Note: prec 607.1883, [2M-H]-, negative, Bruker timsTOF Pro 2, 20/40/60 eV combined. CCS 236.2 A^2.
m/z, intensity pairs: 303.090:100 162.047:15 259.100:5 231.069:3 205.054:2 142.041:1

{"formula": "C14H13FN4O3", "smiles": "O=C(NC1CC(C(=O)O)C1)c1ccc(-n2cncn2)c(F)c1"}
